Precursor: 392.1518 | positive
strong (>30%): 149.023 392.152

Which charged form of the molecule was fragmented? [M+Na]+. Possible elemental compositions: C19H23N5OS (+0.7 ppm), C8H23ClF3N9O2 (+2.8 ppm), C16H21F2N5O3 (+3.6 ppm); 31 CHNOPSFCl formulas within 5 ppm. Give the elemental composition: C19H23N5OS. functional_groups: amide; aniline nitrogen; benzene ring; pyrazole; thiazole. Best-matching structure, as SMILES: Cc1cc(C)n(-c2nc(CCNC(=O)c3cccc(N(C)C)c3)cs2)n1. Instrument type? Orbitrap ID-X. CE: 20% (normalized).
